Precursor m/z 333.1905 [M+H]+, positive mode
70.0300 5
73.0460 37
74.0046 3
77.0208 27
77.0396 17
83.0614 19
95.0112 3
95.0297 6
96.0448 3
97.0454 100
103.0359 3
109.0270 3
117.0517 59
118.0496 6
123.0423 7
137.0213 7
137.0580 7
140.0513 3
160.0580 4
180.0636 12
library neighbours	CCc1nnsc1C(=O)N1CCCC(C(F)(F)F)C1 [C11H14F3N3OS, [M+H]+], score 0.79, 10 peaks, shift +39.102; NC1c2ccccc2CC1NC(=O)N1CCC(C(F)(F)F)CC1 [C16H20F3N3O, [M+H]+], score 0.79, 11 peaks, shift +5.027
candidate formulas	C15H23F3N4O (+2.5 ppm), C15H29ClN4S (+9.3 ppm), C17H26F2O4 (+10.0 ppm); 29 CHNOPSFCl formulas within 10 ppm
formula	C15H23F3N4O
precursor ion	C15H24F3N4O+
fragments	117.0517 C6H7F2+; 97.0454 C6H6F+; 83.0614 C4H7N2+; 77.0208 C3H3F2+; 73.0460 C4H6F+
smiles	Cc1nccn1CC(C)CNC(=O)N1CC(C)(CC(F)(F)F)C1
instrument	Bruker timsTOF Pro 2
collision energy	60 eV
ccs	176.3
